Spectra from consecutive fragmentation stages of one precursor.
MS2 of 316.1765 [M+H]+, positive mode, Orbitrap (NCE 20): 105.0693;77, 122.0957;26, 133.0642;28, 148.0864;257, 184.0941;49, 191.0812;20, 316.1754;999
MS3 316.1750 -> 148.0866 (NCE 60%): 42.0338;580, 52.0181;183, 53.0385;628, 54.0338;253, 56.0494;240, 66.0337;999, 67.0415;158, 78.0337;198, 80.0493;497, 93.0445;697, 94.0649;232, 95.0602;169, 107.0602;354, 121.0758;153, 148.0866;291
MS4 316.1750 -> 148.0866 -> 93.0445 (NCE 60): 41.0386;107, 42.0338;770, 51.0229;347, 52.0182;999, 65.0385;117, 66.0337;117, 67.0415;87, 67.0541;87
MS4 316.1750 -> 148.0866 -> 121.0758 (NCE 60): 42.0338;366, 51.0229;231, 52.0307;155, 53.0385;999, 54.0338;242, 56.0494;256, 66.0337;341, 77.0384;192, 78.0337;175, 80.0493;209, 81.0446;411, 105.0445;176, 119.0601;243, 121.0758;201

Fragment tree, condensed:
C16H22N5O2+ -(C8H12N2O2)-> C8H10N3+ -(C3H5N)-> C5H5N2+
C16H22N5O2+ -(C8H12N2O2)-> C8H10N3+ -(CHN)-> C7H9N2+
Q: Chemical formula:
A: C16H21N5O2
Q: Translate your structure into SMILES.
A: Cc1ccc(N2CC(N(C)C(=O)Cc3c(C)noc3C)C2)nn1
